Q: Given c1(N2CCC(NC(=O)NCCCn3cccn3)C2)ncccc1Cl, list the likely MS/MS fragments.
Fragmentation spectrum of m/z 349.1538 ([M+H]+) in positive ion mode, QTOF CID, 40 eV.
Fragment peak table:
productMz = np.array([81.045,109.077,141.022,152.083,153.022,166.030,170.049,179.038,181.053,196.065,198.080,224.059])
abundance = np.array([9,83,13,43,10,6,6,9,100,5,15,47])
ann = ["C4H5N2+","C6H9N2+","C6H6ClN2+","C7H10N3O+","C7H6ClN2+","","C7H9ClN3+","C9H8ClN2+","C9H10ClN2+","C9H11ClN3+","C9H13ClN3+","C10H11ClN3O+"]
CCS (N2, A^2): 177.9
